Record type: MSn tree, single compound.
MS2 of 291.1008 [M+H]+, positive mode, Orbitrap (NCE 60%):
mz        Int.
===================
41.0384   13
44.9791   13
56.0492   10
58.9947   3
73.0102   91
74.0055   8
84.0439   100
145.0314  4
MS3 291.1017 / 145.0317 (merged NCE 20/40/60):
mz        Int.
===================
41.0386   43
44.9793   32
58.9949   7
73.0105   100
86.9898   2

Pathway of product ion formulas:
C11H19N2O5S+, minus C5H10N2O3 gives C6H9O2S+
Question: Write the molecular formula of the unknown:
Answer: C11H18N2O5S
Question: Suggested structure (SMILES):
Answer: C=CCSCC(NC(=O)CCC(N)C(=O)O)C(=O)O
Question: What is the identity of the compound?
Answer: gamma-Glutamyl-S-allylcysteine
Question: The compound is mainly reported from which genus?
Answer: Allium
